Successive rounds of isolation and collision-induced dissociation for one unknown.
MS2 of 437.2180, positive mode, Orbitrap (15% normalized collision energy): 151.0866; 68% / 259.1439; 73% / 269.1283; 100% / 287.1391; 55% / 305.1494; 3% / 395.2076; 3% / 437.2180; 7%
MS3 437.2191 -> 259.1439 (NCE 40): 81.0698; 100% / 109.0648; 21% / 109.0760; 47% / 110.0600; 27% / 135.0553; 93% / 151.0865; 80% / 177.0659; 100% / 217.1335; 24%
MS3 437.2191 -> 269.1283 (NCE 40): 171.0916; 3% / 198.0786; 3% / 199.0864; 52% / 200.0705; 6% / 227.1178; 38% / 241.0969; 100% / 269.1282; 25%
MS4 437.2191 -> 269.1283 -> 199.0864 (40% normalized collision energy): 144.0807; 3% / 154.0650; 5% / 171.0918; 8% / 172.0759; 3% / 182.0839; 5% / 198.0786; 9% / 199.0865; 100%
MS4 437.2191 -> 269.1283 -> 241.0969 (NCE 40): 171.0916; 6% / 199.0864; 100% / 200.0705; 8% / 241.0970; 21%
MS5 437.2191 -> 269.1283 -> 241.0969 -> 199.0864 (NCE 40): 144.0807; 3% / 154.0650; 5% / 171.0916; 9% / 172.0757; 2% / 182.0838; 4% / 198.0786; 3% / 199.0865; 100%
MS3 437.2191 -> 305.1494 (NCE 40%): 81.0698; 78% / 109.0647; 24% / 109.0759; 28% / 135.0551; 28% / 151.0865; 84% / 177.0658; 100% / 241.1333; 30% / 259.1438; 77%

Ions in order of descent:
C24H29N4O4+ -(C9H10N2O2)-> C15H19N2O2+
C24H29N4O4+ -(C8H12N2O2)-> C16H17N2O2+ -(C4H6O)-> C12H11N2O+
C24H29N4O4+ -(C8H12N2O2)-> C16H17N2O2+ -(C2H4)-> C14H13N2O2+ -(C2H2O)-> C12H11N2O+
adduct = [M+H]+
formula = C24H28N4O4
smiles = CC(=O)Nc1cccc(NC(=O)C2CCC(C(=O)Nc3cccc(NC(C)=O)c3)CC2)c1
